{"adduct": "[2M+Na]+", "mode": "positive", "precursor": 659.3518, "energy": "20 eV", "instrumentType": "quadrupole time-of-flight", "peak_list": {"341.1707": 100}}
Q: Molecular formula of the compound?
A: C15H22N6O2
Q: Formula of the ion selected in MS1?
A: C30H44N12NaO4+
